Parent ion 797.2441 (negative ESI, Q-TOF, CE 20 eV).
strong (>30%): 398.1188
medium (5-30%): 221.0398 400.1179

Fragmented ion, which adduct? [2M-H]-
State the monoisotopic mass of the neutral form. 399.1253
Molecular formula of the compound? C20H21N3O4S
State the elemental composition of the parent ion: C40H41N6O8S2-
Structure, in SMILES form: Cc1ccc(-n2cc(S(=O)(=O)Nc3ccc(C(C)(C)C(=O)O)cc3)cn2)cc1
